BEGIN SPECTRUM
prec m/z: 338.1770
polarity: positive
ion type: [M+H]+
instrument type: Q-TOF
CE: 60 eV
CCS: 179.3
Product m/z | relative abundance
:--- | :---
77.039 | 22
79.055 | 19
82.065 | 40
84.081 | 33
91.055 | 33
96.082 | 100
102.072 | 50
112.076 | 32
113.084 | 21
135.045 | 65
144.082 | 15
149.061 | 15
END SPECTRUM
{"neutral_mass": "337.1689", "diagnostic_ions": "84.081 = tetrahydropyridinium (piperidine type); 77.039 = phenyl", "formula": "C18H24FNO4", "rdbe": "7", "smiles": "c1(OCC(=O)N2CCCC(F)(CO)C2)cccc2c1OC(C)(C)C2"}
